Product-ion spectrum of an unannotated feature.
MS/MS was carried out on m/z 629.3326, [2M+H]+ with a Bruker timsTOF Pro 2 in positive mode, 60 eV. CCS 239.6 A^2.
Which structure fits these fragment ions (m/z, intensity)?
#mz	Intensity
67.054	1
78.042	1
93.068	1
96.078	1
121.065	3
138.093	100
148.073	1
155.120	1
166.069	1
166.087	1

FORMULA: C18H22N2O3
NAME: rac-N-[(3aR,7aS)-2-oxo-octahydro-1H-indol-3a-yl]-2-(1,3-dihydro-2-benzofuran-5-yl)acetamide
SMILES: O=C1CC2(NC(=O)Cc3ccc4c(c3)COC4)CCCCC2N1
